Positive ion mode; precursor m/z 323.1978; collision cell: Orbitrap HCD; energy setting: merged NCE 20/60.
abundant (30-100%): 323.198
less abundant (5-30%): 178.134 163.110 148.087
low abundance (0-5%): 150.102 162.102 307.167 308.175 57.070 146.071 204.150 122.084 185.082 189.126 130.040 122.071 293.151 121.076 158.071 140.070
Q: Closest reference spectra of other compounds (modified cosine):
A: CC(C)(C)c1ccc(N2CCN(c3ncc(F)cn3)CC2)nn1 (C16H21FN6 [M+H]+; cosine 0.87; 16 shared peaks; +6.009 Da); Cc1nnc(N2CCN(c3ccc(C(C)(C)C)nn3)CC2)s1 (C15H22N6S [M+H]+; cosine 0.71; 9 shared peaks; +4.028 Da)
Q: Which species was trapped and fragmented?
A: [M+H]+
Q: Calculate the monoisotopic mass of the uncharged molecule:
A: 322.1906
Q: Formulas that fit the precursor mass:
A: C18H22N6 (-0.2 ppm), C10H23F5N6 (+0.3 ppm), C15H31FN2S2 (-2.3 ppm), C17H26N2O4 (+3.9 ppm), C15H28F2N2OS (+4.6 ppm); 13 CHNOPSFCl formulas within 5 ppm
Q: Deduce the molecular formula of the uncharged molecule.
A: C18H22N6
Q: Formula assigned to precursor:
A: C18H23N6+
Q: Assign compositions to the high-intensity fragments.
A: 178.134 C10H16N3+, 163.110 C9H13N3+, 162.102 C9H12N3+, 150.102 C8H12N3+, 148.087 C8H10N3+
Q: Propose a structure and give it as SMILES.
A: CC(C)(C)c1ccc(N2CCN(c3ccc(C#N)nc3)CC2)nn1
